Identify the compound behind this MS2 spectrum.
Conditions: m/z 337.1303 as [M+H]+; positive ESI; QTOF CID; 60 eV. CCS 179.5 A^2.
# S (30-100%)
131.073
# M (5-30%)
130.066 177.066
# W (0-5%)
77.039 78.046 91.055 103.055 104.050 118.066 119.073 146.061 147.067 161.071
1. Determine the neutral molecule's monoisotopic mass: 336.1222
2. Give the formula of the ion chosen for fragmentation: C18H17N4O3+
3. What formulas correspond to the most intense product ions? 177.066 C9H9N2O2+; 131.073 C9H9N+; 130.066 C9H8N+
4. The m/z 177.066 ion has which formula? C9H9N2O2+
5. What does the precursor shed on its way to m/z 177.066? C9H8N2O
6. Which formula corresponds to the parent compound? C18H16N4O3
7. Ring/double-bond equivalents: 13
8. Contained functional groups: aniline nitrogen, nitro, benzene ring, pyrimidine
9. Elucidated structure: Cn1c(CN2CCc3ccc([N+](=O)[O-])cc32)nc2ccccc2c1=O
